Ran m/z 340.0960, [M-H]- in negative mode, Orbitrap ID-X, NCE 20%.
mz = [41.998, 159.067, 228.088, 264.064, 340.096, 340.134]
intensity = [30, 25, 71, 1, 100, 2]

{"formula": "C17H16ClN5O", "groups": "amide, benzene ring, pyrimidine, aryl chloride", "smiles": "O=C(NCCNc1cc(-n2cccc2)ncn1)c1ccccc1Cl"}
